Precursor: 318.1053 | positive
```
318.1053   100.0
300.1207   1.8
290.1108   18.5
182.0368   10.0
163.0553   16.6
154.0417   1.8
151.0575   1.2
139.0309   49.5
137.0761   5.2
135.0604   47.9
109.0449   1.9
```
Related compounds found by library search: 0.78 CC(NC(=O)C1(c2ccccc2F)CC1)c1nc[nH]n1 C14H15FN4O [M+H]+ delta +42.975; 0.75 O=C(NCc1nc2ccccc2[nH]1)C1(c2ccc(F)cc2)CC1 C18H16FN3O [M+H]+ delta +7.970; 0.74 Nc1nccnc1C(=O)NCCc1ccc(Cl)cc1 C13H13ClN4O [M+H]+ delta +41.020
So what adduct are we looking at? [M+H]+
Proposed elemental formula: C18H17ClFNO
Exercise: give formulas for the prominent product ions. 290.1108 C17H18ClFN+; 182.0368 C9H9ClNO+; 163.0553 C10H8FO+; 139.0309 C8H8Cl+; 135.0604 C9H8F+
Can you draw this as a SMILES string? O=C(NCCc1ccc(Cl)cc1)C1(c2ccc(F)cc2)CC1
Which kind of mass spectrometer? Orbitrap ID-X
Energy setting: NCE 20%
